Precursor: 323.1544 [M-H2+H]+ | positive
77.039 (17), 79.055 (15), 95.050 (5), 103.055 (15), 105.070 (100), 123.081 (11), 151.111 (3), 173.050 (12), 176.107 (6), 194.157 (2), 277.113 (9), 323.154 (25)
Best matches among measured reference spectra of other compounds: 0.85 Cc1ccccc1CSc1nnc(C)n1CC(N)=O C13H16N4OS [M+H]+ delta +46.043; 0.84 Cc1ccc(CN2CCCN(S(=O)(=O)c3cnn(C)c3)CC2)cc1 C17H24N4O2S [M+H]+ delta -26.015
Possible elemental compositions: C15H24N4O2S (+2.4 ppm), C13H29N2O3PS (-2.7 ppm), C10H22F2N8S (-8.8 ppm), C19H26ClFO (-8.8 ppm); 32 CHNOPSFCl formulas within 10 ppm
Give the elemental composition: C15H24N4O2S
How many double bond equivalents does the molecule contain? 6
Predicted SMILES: C(=O)(CN(C)C1CC(OCC)C12CCCC2)Nc1nncs1
State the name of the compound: 2-({3-ethoxyspiro[3.4]octan-1-yl}(methyl)amino)-N-(1,3,4-thiadiazol-2-yl)acetamide
Instrument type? Bruker timsTOF Pro 2
Collision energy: 20/40/60 eV combined
Collision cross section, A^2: 177.3
